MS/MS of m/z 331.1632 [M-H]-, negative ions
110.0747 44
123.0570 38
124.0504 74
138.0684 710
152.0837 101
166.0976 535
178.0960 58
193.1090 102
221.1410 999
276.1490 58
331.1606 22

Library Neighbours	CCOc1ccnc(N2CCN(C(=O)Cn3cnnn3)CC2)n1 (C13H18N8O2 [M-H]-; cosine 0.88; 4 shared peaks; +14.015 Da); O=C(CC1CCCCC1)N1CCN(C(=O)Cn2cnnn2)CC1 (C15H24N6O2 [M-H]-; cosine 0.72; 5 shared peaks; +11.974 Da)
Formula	C14H20N8O2
Smiles	CCOc1cc(C)nc(N2CCN(C(=O)Cn3cnnn3)CC2)n1
Instrument	Bruker timsTOF Pro 2
Collision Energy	stepped 20/40/60 eV
Ccs	190.8
